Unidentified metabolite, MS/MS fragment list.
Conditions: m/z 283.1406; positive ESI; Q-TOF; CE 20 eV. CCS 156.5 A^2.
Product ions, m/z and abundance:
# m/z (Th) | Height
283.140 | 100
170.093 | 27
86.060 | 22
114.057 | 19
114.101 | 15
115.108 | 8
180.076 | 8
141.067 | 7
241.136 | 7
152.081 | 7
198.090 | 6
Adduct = [M+H]+
Neutral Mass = 282.1328
Precursor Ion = C12H19N4O4+
Fragments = 180.076 C8H10N3O2+, 170.093 C7H12N3O2+, 86.060 C4H8NO+
Formula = C12H18N4O4
Rdbe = 6
Groups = amide
Smiles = CC(=O)NC(C)C(=O)N1CC(OCc2nc(C)no2)C1
Name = N-(1-{3-[(3-methyl-1,2,4-oxadiazol-5-yl)methoxy]azetidin-1-yl}-1-oxopropan-2-yl)acetamide
